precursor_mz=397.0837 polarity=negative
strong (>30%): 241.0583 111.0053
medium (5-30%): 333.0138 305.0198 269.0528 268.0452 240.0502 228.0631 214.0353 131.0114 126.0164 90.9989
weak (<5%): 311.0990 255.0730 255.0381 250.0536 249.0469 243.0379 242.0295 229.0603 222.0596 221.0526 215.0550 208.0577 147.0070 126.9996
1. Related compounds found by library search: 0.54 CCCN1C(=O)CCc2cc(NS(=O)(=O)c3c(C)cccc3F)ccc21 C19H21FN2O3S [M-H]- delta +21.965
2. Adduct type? [M-H]-
3. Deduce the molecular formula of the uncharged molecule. C18H17F3N2O3S
4. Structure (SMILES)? CCCN1C(=O)CCc2cc(NS(=O)(=O)c3c(F)cc(F)cc3F)ccc21
5. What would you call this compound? 2,4,6-trifluoro-N-(2-oxo-1-propyl-1,2,3,4-tetrahydroquinolin-6-yl)benzene-1-sulfonamide
6. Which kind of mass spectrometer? Bruker timsTOF Pro 2
7. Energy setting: 60 eV
8. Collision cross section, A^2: 188.5
